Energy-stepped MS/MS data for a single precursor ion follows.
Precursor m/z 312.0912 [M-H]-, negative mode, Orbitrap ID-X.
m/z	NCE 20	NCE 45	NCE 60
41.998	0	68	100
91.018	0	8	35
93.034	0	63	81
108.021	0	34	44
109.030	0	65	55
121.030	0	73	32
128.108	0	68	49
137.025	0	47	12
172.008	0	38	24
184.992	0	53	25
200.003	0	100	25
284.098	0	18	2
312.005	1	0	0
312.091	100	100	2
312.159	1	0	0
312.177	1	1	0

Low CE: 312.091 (C14H18NO5S-) most intense. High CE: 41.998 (CNO-) most intense.
1. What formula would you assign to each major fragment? 284.098 C13H18NO4S-, 200.003 C7H6NO4S-, 184.992 C7H5O4S-, 172.008 C6H6NO3S-, 128.108 C7H14NO-, 121.030 C7H5O2-, 109.030 C6H5O2-, 108.021 C6H4O2-
2. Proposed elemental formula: C14H19NO5S
3. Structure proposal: CC(C)C(C)CC(=O)NS(=O)(=O)c1ccc2c(c1)OCO2
